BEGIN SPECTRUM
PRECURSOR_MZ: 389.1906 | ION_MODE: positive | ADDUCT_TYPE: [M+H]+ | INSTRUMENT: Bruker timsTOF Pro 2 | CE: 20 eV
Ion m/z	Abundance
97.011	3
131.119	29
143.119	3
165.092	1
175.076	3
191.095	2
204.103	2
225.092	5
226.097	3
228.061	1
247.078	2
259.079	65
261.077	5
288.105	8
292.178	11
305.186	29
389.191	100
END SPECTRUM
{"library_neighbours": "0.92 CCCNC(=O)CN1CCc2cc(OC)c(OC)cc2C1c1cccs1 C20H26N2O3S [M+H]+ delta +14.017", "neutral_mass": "388.1821", "formula": "C21H28N2O3S", "fragments": "305.186 C17H25N2O3+, 292.178 C16H24N2O3+, 288.105 C16H18NO2S+, 259.079 C15H15O2S+, 131.119 C6H15N2O+", "smiles": "COc1cc2c(cc1OC)C(c1cccs1)N(CC(=O)NCC(C)C)CC2"}
